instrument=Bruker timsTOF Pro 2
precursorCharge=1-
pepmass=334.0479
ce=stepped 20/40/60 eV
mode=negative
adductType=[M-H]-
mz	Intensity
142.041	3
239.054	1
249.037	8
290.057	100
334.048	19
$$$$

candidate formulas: C16H15FNO2PS (+2.0 ppm), C15H11F2N3O2S (+3.5 ppm), C10H17F3NO4PS (-4.8 ppm), C18H10FN3OS (+6.9 ppm), C9H16F2NO8P (-8.9 ppm); 94 CHNOPSFCl formulas within 10 ppm
formula: C15H11F2N3O2S
precursor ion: C15H10F2N3O2S-
fragments: 290.057 C14H10F2N3S-
groups: carboxylic acid, benzene ring, pyrazole, thiazole
smiles: Cn1cc(C=Cc2nc3ccc(C(=O)O)cc3s2)c(C(F)F)n1
name: 2-{2-[3-(difluoromethyl)-1-methyl-1H-pyrazol-4-yl]ethenyl}-1,3-benzothiazole-6-carboxylic acid
